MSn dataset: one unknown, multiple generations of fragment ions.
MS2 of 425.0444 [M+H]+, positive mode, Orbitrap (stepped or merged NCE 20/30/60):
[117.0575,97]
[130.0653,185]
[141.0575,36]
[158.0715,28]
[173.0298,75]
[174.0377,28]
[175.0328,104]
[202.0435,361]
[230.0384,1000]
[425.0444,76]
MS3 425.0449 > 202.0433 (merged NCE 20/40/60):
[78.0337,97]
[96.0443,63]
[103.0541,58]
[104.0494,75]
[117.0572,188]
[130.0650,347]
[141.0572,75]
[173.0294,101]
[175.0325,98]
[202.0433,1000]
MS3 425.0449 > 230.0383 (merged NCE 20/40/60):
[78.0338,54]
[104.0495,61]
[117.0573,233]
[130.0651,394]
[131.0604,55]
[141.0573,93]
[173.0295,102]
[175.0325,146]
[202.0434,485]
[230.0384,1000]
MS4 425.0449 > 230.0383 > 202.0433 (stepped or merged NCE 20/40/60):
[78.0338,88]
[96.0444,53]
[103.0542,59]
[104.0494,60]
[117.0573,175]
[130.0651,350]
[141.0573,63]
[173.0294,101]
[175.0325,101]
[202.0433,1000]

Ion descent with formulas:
C18H13ClF3N4OS+ -(C8H5ClF3NO)-> C10H8N3S+
C18H13ClF3N4OS+ -(C7H5ClF3N)-> C11H8N3OS+ -(CO)-> C10H8N3S+
Give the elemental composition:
C18H12ClF3N4OS
SMILES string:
c1(NC(=O)CSc2ccc(-c3ccccn3)nn2)cc(C(F)(F)F)ccc1Cl
